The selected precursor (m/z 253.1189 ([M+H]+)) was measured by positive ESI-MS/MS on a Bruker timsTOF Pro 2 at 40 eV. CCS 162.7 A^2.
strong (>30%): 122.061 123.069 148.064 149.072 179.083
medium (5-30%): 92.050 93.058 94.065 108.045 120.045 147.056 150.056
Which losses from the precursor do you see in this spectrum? C3H6O2 (C3H6O2 (methyl acetate or propionic acid)) to 179.083
Anyone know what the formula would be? C12H16N2O4
What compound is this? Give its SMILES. C(=O)(NCC(C)C(=O)O)c1cncc(COC)c1
